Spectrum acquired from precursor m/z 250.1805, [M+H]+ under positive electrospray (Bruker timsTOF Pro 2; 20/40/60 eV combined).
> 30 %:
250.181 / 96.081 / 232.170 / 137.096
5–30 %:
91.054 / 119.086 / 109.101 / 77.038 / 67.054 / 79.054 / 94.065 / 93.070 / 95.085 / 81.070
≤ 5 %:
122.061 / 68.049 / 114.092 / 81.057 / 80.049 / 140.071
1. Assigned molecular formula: C15H23NO2
2. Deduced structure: O=C(C1CC12CCCCC2)N1CC(O)C2(CC2)C1
